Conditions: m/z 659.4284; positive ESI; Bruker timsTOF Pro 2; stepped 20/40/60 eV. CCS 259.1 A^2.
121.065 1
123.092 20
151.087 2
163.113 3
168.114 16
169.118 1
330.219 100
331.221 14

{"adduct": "[2M+H]+", "neutral_mass": "329.2103", "formula": "C19H27N3O2", "smiles": "COc1cccc(CC(C)(C)NC(=O)C(C)c2c(C)n[nH]c2C)c1"}
